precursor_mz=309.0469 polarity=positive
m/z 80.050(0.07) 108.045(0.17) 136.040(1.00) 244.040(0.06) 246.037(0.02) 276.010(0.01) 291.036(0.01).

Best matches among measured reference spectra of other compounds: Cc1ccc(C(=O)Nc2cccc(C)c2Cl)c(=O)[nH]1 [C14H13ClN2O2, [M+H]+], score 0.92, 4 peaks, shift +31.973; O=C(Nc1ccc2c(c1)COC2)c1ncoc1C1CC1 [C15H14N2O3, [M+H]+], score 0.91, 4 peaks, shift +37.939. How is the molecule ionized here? [M+H]+. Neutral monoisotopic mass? 308.0386. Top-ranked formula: C14H13ClN2O2S. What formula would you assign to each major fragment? 244.040 C13H10NO2S+, 136.040 C7H6NO2+, 108.045 C6H6NO+, 80.050 C5H6N+. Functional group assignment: amide; thioether; benzene ring; pyridine; aryl chloride. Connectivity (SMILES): CSc1ccc(NC(=O)c2ccc(C)[nH]c2=O)cc1Cl. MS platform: Bruker timsTOF Pro 2. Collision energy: 40 eV. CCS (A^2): 172.4.
